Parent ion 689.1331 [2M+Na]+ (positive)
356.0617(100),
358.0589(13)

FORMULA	C14H15N5OS2
INSTRUMENT	Bruker timsTOF Pro 2
COLLISION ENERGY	20/40/60 eV combined
CCS	244.5
